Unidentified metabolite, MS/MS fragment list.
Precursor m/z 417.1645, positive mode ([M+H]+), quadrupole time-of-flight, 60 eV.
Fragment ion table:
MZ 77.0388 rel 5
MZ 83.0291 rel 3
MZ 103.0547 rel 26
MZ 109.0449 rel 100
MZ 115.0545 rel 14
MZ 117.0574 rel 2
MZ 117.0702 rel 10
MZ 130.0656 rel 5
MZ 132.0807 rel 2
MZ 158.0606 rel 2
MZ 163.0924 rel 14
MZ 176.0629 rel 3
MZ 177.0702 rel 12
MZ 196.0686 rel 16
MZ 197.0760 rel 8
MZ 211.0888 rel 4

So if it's [M+H]+, the molecule itself is 417.1645 - 1.0073 = 416.1572 Da.
Elemental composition C22H25FN2O3S (+0.6 ppm, RDBE 11), picked from 169 formulas within 10 ppm.
Which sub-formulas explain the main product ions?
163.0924 C11H12F+, loss of C11H14N2O3S
117.0702 C9H9+, loss of C13H17FN2O3S
115.0545 C9H7+, loss of C13H19FN2O3S
109.0449 C7H6F+, loss of C15H20N2O3S; fluorobenzyl
103.0547 C8H7+, loss of C14H19FN2O3S
Observed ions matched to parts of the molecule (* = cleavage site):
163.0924 *C1(c2ccccc2F)CCCC1
Verdict: 2-[1-(2-fluorophenyl)cyclopentanecarbonyl]-N-methyl-1,2,3,4-tetrahydroisoquinoline-5-sulfonamide, formula C22H25FN2O3S, SMILES CNS(=O)(=O)c1cccc2c1CCN(C(=O)C1(c3ccccc3F)CCCC1)C2.
